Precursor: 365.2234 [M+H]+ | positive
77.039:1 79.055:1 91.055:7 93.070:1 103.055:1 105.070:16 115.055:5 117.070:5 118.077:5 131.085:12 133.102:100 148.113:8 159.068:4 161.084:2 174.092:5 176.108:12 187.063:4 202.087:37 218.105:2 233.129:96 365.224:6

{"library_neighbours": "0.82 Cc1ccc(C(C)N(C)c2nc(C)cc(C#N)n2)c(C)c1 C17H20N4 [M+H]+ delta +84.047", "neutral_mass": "364.2151", "formula": "C23H28N2O2", "fragments": "233.129 C13H17N2O2+, 202.087 C12H12NO2+, 133.102 C10H13+", "smiles": "Cc1ccc(C)c(C(C)N(C)C(=O)c2ccc3c(c2)C(C)(C)C(=O)N3C)c1", "instrument": "Bruker timsTOF Pro 2", "collision_energy": "20/40/60 eV combined", "ccs": "195.8"}
